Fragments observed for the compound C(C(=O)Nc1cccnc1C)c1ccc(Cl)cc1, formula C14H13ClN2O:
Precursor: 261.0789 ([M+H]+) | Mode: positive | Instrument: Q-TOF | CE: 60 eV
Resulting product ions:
109.0762 100
82.0652 66
125.0156 64
108.0681 27
80.0499 27
89.0387 25
92.0497 23
107.0606 22
67.0423 17
94.0527 15
93.0447 15
98.9997 14
135.0555 11
110.0603 7
68.0498 7
65.0386 7
91.0416 2
79.0418 2
Ion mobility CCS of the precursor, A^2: 160.9
